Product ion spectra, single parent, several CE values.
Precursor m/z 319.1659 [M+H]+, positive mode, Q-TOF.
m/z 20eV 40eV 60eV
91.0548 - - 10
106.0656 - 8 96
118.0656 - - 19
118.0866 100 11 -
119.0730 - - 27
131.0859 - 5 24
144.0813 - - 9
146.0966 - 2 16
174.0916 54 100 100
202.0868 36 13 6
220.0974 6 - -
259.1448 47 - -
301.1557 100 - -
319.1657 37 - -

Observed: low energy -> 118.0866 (C5H12NO2+) base peak; high energy -> 174.0916 (C11H12NO+) base peak.
formula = C17H22N2O4
smiles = CCN(CCC(=O)O)C(=O)Cc1ccc(N2CCCC2=O)cc1
